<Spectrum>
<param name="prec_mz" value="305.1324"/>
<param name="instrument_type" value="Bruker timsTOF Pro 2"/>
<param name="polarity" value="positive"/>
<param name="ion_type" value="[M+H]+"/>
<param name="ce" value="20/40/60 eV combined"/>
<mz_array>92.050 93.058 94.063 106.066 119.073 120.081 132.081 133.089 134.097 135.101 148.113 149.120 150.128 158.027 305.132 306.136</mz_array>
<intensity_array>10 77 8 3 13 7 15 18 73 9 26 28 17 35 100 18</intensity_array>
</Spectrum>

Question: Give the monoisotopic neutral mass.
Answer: 304.1245
Question: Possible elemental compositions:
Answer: C24H16 (-0.3 ppm), C12H23ClF2O4 (-0.6 ppm), C16H20N2O2S (+1.9 ppm), C9H20F3N4O2P (-8.1 ppm); 42 CHNOPSFCl formulas within 10 ppm
Question: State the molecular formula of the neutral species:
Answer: C16H20N2O2S
Question: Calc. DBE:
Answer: 8
Question: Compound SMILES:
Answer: Cc1ccncc1S(=O)(=O)N(C)c1ccc(C(C)C)cc1
